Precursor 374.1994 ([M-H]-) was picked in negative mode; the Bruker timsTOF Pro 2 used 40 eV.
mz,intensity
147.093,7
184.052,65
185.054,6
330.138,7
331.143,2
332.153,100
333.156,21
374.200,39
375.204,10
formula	C22H25N5O
smiles	CC(C)n1nc(-c2ccccc2)cc1NC(=O)c1ccc(N2CCCC2)nc1
name	N-[3-phenyl-1-(propan-2-yl)-1H-pyrazol-5-yl]-6-(pyrrolidin-1-yl)pyridine-3-carboxamide
